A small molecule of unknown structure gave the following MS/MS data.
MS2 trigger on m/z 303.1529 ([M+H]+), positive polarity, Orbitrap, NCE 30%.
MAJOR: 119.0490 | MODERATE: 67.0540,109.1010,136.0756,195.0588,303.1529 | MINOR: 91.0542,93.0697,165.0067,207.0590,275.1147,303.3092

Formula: C17H22N2OS
Smiles: Cc1ccccc1C(=O)NC(=S)NCCC1=CCCCC1
